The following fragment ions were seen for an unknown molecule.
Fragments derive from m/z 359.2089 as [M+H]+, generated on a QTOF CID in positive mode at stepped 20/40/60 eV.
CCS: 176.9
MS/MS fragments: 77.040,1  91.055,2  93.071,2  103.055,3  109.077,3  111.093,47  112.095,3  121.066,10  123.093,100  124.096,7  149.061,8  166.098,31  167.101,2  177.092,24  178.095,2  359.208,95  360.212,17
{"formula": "C19H26N4O3", "groups": "urea, benzene ring, pyrazole", "smiles": "CCOc1ccc2c(c1)C(NC(=O)NCc1c(C)nn(C)c1C)CCO2"}
